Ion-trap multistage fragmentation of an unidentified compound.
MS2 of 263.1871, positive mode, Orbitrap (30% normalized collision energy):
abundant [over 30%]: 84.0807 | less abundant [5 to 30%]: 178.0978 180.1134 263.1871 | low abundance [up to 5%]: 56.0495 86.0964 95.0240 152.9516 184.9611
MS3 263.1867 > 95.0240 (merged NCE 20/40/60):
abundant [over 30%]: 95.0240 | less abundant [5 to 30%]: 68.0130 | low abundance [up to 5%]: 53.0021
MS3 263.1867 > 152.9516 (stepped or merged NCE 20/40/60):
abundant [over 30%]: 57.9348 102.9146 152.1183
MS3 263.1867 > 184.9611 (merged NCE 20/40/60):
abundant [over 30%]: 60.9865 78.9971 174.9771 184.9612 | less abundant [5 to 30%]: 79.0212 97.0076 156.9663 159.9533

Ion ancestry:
C14H23N4O+ -(C10H20N2)-> C4H3N2O+
{"adduct": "[M+H]+", "formula": "C14H22N4O", "smiles": "CC1(CNC(=O)c2cnn(C3CCCNC3)c2)CC1"}
